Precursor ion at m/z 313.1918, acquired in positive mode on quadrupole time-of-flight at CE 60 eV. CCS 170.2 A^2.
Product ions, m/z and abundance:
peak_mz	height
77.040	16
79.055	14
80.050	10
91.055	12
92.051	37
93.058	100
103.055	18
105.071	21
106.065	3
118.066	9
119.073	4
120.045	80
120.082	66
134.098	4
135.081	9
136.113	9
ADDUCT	[M+H]+
CANDIDATE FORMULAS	C12H24N8S (+0.2 ppm), C19H24N2O2 (+2.4 ppm), C16H28N2O2S (-8.4 ppm); 26 CHNOPSFCl formulas within 10 ppm
FORMULA	C19H24N2O2
FRAGMENTS	120.082 C8H10N+; 120.045 C7H6NO+; 105.071 C8H9+; 103.055 C8H7+; 93.058 C6H7N+; 92.051 C6H6N+; 79.055 C6H7+; 77.040 C6H5+
SMILES	COc1ccc(CCNC(=O)C(c2ccncc2)C(C)C)cc1
